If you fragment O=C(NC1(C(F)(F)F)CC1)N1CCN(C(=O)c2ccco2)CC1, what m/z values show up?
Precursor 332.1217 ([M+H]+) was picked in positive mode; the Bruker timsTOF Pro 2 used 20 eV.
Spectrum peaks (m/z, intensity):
INTENSE:
207.0770 [C10H11N2O3+], 181.0979, 95.0133 [C5H3O2+]
MODERATE:
332.1227 [C14H17F3N3O3+], 139.0510, 138.0555 [C7H8NO2+]
FAINT:
165.0665
CCS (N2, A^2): 164.8
